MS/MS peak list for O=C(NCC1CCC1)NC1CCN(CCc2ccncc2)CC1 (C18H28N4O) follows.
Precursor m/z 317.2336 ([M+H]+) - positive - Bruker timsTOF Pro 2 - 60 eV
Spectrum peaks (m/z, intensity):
70.067 <80> [C4H8N+] | 77.040 <10> [C6H5+] | 78.035 <9> [C5H4N+] | 79.056 <8> [C6H7+] | 84.082 <8> [C5H10N+] | 96.045 <5> [C5H6NO+]
96.082 <24> [C6H10N+] | 106.066 <100> [C7H8N+] | 113.072 <21> [C5H9N2O+] | 139.087 <42> [C7H11N2O+] | 181.134 <9> [C10H17N2O+] | 189.139 <10> [C12H17N2+]
Ion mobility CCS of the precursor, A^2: 178.9
